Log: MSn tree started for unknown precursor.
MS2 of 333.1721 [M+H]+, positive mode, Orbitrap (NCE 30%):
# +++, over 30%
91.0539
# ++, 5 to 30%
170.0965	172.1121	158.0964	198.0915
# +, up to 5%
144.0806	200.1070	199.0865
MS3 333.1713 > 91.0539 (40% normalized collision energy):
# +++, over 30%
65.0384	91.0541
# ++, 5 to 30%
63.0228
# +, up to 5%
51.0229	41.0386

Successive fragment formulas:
C20H21N4O+ -(C13H14N4O)-> C7H7+
1. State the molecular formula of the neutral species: C20H20N4O
2. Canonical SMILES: Cc1ccc(-n2nnc(C(=O)NCc3ccccc3)c2C2CC2)cc1
